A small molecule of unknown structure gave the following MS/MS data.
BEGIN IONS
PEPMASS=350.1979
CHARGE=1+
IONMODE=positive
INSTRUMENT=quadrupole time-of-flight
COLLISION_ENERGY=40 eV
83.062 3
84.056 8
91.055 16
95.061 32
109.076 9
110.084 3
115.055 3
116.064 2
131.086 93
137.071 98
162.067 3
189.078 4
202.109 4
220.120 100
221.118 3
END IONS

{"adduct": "[M+H]+", "formula": "C20H23N5O", "smiles": "Cn1cncc1CCC(=O)Nc1ccnn1C1CCCc2ccccc21"}
